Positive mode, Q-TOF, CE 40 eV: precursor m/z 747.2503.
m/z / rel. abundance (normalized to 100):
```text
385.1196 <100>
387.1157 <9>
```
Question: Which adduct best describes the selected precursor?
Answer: [2M+Na]+
Question: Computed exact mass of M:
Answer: 362.1300
Question: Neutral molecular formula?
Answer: C18H22N2O4S
